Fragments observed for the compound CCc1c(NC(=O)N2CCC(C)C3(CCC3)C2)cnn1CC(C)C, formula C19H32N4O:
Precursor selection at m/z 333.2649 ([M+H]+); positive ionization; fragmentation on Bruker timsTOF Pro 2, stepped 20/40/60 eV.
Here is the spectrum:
major [over 30%]: 138.0672 [C6H8N3O+]	194.1298 [C10H16N3O+]	333.2664 [C19H33N4O+]. moderate [5 to 30%]: 110.0356	140.1444 [C9H18N+].
Ion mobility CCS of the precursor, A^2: 190.7
